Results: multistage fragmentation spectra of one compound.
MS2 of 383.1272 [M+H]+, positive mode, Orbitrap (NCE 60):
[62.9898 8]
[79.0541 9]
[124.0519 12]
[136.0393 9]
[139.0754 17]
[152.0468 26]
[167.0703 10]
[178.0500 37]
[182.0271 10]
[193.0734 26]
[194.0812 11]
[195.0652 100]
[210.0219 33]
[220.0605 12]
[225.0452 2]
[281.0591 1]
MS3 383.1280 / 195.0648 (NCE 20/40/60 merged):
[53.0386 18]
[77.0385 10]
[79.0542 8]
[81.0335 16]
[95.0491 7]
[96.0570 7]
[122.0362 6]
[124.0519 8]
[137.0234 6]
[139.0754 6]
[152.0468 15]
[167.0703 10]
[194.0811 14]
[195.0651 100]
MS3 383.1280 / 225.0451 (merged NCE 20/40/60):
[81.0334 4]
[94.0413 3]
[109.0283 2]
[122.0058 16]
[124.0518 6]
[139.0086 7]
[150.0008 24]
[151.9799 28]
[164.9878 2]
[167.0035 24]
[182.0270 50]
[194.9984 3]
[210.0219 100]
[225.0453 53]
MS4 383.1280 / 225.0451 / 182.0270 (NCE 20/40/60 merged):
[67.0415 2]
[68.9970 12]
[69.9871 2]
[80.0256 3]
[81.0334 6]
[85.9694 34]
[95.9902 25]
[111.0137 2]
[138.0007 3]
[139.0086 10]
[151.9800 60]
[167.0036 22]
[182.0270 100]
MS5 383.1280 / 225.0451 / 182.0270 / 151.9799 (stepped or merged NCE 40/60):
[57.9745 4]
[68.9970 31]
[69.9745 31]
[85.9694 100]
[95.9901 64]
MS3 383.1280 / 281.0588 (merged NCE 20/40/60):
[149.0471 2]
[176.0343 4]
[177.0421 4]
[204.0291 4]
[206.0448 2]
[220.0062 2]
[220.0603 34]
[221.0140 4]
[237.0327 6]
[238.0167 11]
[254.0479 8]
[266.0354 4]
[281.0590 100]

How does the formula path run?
C17H23N2O6S+, minus C5H10O2 gives C12H13N2O4S+
{"formula": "C17H22N2O6S", "smiles": "CCCCOC(=O)CSc1nnc(-c2cc(OC)c(OC)c(OC)c2)o1"}
